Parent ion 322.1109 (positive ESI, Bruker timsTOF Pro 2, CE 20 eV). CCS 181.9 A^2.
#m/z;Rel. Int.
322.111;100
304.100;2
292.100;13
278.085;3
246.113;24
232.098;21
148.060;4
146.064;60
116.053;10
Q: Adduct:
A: [M+H]+
Q: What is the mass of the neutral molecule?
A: 321.1035
Q: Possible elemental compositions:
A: C16H19NO4S (+0.4 ppm), C11H22F3NO2S2 (-2.4 ppm), C10H20N5O3PS (+3.7 ppm), C9H13F6N5O (+3.7 ppm), C7H18F3N7S2 (+5.9 ppm); 49 CHNOPSFCl formulas within 10 ppm
Q: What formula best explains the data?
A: C16H19NO4S
Q: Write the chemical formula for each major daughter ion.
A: 292.100 C15H18NO3S+; 278.085 C14H16NO3S+; 246.113 C14H16NO3+; 232.098 C13H14NO3+; 146.064 C6H12NOS+; 116.053 C5H10NS+
Q: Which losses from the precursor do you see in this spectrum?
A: CH2O (formaldehyde) to 292.100
Q: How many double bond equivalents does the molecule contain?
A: 8
Q: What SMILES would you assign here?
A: Cc1cc(=O)oc2cc(OCCN3CCS(=O)CC3)ccc12
